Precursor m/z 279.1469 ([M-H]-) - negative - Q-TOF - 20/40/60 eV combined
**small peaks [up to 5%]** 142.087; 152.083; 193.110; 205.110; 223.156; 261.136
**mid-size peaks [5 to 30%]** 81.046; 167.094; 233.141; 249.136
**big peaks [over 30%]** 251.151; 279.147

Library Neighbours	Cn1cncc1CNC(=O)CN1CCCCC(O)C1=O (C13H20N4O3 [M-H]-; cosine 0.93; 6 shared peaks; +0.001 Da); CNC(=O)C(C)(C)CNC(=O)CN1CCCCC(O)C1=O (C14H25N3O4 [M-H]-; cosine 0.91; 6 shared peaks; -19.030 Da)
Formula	C13H20N4O3
Fragments	251.151 C12H19N4O2-, 249.136 C12H17N4O2-, 233.141 C12H17N4O-, 167.094 C7H11N4O-, 81.046 C4H5N2-
Rdbe	6
Smiles	Cn1nccc1CNC(=O)CN1CCCCC(O)C1=O
Name	2-(3-hydroxy-2-oxoazepan-1-yl)-N-[(1-methyl-1H-pyrazol-5-yl)methyl]acetamide
